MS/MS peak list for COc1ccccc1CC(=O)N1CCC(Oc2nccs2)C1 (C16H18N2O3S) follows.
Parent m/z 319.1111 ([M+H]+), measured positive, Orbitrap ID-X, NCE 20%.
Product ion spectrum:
strong (>30%): 70.0649 [C4H8N+]
medium (5-30%): 121.0646 [C8H9O+] 218.1176 [C13H16NO2+]
weak (<5%): 180.9842 319.1111 [C16H19N2O3S+]
